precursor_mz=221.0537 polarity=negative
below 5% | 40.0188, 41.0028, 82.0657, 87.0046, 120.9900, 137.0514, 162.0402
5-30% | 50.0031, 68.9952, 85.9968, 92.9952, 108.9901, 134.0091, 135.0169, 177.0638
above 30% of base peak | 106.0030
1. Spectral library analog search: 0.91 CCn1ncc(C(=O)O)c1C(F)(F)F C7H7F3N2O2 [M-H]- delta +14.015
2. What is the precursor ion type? [M-H]-
3. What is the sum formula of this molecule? C8H9F3N2O2
4. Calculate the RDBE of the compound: 4
5. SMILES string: CC(C)n1ncc(C(=O)O)c1C(F)(F)F
6. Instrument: Orbitrap ID-X
7. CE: NCE 60
